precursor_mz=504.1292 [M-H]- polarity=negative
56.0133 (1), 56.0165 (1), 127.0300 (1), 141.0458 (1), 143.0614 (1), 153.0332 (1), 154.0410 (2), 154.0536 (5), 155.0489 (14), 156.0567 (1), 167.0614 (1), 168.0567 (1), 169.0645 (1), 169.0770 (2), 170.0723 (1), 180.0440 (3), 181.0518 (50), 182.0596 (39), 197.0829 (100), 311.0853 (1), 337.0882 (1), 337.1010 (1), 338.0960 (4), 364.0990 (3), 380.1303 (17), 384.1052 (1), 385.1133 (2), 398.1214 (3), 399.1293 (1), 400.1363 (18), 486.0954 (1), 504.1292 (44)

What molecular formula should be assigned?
C26H21F2N5O2S
Annotate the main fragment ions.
197.0829 C11H9N4-, 182.0596 C10H6N4-, 181.0518 C10H5N4-
Can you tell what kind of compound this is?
Benzimidazoles / Phenylbenzimidazoles
What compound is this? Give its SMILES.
Cn1cc(-c2ccc3c(c2)ncn3-c2cc(NS(=O)(=O)C3CC3)cc(-c3ccc(F)cc3F)c2)cn1
Instrument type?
Orbitrap ID-X, MSn scans merged into one pseudo-MS2
Which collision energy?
NCE 20/40/60 merged
